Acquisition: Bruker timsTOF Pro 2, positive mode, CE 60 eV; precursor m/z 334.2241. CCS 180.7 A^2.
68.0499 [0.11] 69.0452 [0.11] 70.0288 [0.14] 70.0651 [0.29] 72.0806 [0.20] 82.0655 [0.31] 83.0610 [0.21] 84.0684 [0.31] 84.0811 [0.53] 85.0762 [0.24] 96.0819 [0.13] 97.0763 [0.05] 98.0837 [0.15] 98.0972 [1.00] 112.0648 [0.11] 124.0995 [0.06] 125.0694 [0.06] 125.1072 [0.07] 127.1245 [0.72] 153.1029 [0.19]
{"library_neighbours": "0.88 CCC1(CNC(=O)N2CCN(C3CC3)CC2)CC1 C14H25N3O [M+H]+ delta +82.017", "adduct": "[M+H]+", "neutral_mass": "333.2165", "formula": "C17H27N5O2", "precursor_ion": "C17H28N5O2+", "fragments": "127.1245 C7H15N2+; 98.0972 C6H12N+; 84.0811 C5H10N+", "smiles": "CC(C)C(NC(=O)N1CCN(C2CC2)CC1)c1nc(C2CC2)no1", "name": "4-cyclopropyl-N-[1-(3-cyclopropyl-1,2,4-oxadiazol-5-yl)-2-methylpropyl]piperazine-1-carboxamide"}
